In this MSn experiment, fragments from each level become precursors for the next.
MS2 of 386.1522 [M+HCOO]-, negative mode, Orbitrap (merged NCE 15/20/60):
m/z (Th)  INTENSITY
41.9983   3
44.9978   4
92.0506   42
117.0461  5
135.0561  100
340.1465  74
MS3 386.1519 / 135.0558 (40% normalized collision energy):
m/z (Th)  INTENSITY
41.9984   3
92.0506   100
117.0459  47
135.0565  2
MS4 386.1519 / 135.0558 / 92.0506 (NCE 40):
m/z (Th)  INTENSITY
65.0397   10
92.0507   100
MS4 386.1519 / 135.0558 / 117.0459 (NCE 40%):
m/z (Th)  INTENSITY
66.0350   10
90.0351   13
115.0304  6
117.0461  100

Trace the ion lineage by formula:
C20H21FN3O4-, minus C13H14FNO3 gives C7H7N2O-, minus CHNO gives C6H6N-
C20H21FN3O4-, minus C13H14FNO3 gives C7H7N2O-, minus H2O gives C7H5N2-
FORMULA: C19H20FN3O2
SMILES: NC(=O)c1ccc(NC(=O)N2CCCC2Cc2ccc(F)cc2)cc1
